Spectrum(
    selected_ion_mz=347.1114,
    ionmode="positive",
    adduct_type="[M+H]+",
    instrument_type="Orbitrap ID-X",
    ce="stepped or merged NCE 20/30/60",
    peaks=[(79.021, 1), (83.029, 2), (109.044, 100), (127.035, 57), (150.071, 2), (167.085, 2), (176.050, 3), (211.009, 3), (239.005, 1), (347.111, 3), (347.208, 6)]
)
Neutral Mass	346.1041
Candidate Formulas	C17H13F3N4O (-0.1 ppm), C12H19N4O6P (-0.3 ppm), C14H22F4OS2 (-2.0 ppm), C22H18O2S (+4.0 ppm); 48 CHNOPSFCl formulas within 5 ppm
Formula	C17H13F3N4O
Diagnostic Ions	109.044 = fluorobenzyl
Rdbe	12
Smiles	O=C(NCc1ccc(F)cc1F)c1cn(Cc2ccc(F)cc2)nn1
